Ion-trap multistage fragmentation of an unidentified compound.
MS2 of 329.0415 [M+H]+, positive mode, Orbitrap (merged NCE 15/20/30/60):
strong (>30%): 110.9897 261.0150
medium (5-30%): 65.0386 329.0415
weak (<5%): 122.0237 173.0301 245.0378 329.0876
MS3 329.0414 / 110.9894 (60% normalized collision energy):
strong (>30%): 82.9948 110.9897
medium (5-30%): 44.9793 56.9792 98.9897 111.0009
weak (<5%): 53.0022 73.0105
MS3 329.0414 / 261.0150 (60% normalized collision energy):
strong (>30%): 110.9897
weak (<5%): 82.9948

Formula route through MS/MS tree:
C16H13N2O2S2+, minus C11H10N2OS gives C5H3OS+
C16H13N2O2S2+, minus C4H4O gives C12H9N2OS2+
Formula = C16H12N2O2S2
Smiles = O=C(c1cccs1)N1N=C(c2cccs2)CC1c1ccco1
